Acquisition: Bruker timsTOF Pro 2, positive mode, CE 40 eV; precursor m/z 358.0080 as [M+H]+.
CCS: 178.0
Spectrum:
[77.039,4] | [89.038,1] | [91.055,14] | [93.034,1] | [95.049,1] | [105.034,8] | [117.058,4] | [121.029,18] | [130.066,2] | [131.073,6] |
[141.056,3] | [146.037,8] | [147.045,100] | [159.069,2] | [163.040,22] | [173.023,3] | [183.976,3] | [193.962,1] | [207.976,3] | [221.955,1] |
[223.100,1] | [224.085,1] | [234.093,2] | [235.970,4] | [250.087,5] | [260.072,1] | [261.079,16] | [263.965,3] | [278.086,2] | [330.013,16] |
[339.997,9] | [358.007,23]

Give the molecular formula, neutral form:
C17H12BrNO3
Molecular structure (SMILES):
Cc1cc(Br)ccc1NC(=O)c1cc(=O)c2ccccc2o1
